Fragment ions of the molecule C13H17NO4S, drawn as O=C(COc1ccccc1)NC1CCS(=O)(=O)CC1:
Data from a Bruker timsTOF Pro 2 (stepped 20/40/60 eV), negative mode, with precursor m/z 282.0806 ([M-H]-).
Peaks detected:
282.0813 87 C13H16NO4S-
224.0757 55 C11H14NO2S-
218.1187 3 C13H16NO2-
196.0438 9
150.0557 15 C8H8NO2-
93.0351 100 C6H5O-
92.0509 7 C6H6N-
CCS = 163.9
